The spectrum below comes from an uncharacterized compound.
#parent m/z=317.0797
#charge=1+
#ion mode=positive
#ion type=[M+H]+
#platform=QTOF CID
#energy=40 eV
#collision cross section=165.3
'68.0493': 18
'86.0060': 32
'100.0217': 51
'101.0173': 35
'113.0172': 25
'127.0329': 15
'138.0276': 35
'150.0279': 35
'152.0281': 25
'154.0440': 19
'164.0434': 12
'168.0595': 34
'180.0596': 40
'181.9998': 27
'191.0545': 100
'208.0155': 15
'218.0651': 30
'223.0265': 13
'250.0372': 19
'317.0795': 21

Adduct [M+H]+ -> M = 317.0797 - 1.0073 = 316.0724 Da
The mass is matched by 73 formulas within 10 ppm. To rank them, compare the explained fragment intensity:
C11H11F3N6S +2.0 ppm, 100%
C8H13ClN10S -3.1 ppm, 100%
C8H9F5N6O2 +5.4 ppm, 100%
In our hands C11H11F3N6S and C8H13ClN10S covered the product ions equally; we went with C11H11F3N6S (+2.0 ppm, RDBE 8).
Annotated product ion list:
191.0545 C6H6F3N4+, loss of C5H6N2S
180.0596 C8H10N3S+, loss of C3H2F3N3
168.0595 C7H10N3S+, loss of C4H2F3N3
152.0281 C6H6N3S+, loss of C5H6F3N3
150.0279 C4H3F3N3+, loss of C7H9N3S
138.0276 C3H3F3N3+, loss of C8H9N3S
113.0172 C4H5N2S+, loss of C7H7F3N4
Compound: s1nc(C2CC2)nc1N1CCn2c(nnc2C(F)(F)F)C1; Formula: C11H11F3N6S
